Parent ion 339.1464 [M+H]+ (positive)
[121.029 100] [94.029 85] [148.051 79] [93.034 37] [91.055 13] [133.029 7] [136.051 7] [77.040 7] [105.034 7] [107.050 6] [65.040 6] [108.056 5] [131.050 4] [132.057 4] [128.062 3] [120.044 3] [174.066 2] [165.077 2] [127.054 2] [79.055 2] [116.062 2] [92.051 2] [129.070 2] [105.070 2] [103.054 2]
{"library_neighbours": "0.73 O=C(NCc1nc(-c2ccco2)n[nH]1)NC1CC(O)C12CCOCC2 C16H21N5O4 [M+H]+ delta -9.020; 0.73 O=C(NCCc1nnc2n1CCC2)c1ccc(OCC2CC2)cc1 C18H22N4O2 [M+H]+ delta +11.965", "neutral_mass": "338.1379", "formula": "C18H18N4O3", "groups": "amide, benzene ring, furan", "smiles": "O=C(NCc1nc(-c2ccco2)n[nH]1)c1ccccc1OCC1CC1", "instrument": "Bruker timsTOF Pro 2", "collision_energy": "60 eV"}
